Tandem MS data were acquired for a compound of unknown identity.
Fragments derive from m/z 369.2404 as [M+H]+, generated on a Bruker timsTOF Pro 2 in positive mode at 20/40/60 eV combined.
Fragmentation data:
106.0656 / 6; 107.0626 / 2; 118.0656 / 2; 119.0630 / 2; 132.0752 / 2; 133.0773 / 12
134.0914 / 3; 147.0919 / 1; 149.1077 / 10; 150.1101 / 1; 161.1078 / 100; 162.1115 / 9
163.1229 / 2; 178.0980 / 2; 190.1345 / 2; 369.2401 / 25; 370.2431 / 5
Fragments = 161.1078 C10H13N2+; 149.1077 C9H13N2+; 133.0773 C8H9N2+
Formula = C20H28N6O
Rdbe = 10
Groups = lactam; secondary amine; pyridine; pyrrolidine; pyrazole
Smiles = CN1C(=O)CC(CNCc2ccc(N3CCCC3)nc2)C1c1cnn(C)c1
